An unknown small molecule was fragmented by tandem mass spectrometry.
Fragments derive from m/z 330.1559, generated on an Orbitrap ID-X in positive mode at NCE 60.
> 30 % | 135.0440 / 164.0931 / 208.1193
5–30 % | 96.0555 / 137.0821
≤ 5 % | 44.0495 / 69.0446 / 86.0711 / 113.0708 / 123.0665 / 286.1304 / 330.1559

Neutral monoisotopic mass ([M+H]+): 330.1559 - 1.0073 = 329.1486 Da
Searched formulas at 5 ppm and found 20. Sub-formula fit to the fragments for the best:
C16H19N5O3 -0.5 ppm, 100%
C11H20ClN9O +2.1 ppm, 100%
C10H20N9O2P +2.6 ppm, 100%
Tied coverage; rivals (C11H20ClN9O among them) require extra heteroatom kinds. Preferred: C16H19N5O3, -0.5 ppm, RDBE 10.
Reading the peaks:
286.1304 C14H16N5O2+, loss of C2H4O
208.1193 C9H14N5O+, loss of C7H6O2
164.0931 C7H10N5+, loss of C9H10O3
135.0440 C8H7O2+, loss of C8H13N5O; methylenedioxybenzyl or methoxybenzoyl
For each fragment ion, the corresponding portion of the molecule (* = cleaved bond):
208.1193 *Cc1c(N)nc(N2CCOCC2)nc1N
135.0440 *Cc1ccc2c(c1)OCO2
Identified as c1cc2c(cc1Cc1c(N)nc(N3CCOCC3)nc1N)OCO2 (molecular formula C16H19N5O3).
